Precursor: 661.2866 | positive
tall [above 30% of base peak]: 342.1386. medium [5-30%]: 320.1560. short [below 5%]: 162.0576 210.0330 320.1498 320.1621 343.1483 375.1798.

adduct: [2M+Na]+
formula: C17H19F2N3O
fragments: 342.1386 C17H19F2N3NaO+
smiles: CCN(Cc1c(F)cccc1F)C(=O)NC(C)c1ccncc1
instrument: Bruker timsTOF Pro 2
collision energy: 20/40/60 eV combined
ccs: 241.7
